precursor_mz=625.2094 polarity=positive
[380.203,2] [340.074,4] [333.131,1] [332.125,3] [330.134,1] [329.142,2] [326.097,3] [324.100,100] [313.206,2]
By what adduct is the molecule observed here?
[2M+Na]+
Molecular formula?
C12H19N3O4S
Which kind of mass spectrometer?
Bruker timsTOF Pro 2
Collision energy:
20 eV
CCS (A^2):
239.9
